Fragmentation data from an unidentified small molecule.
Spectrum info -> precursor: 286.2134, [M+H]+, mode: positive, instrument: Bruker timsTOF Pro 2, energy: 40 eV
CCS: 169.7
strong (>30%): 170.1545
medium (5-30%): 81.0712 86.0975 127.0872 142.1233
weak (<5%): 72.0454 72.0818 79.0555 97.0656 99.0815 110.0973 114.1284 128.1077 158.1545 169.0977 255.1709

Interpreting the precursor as [M+H]+ gives M = 286.2134 - 1.0073, i.e. 285.2061 Da.
Entry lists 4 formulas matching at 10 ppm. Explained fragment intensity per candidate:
C14H27N3O3 +3.1 ppm, 82%
C12H24FN7 -5.6 ppm, 1%
C9H25F2N7O -9.6 ppm, 5%
C14H27N3O3 explains the most fragment signal, so it is taken as the formula (+3.1 ppm, 3 rings plus double bonds).
Identify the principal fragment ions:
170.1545 C10H20NO+, loss of C4H8N2O2
142.1233 C8H16NO+, loss of C6H12N2O2
127.0872 C6H11N2O+, loss of C8H17NO2
99.0815 C6H11O+, loss of C8H17N3O2
97.0656 C6H9O+, loss of C8H19N3O2
86.0975 C5H12N+, loss of C9H16N2O3
81.0712 C6H9+, loss of C8H19N3O3
Formula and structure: C14H27N3O3; CCCN(CCC(=O)NC(=O)NC)CC1CCCCO1
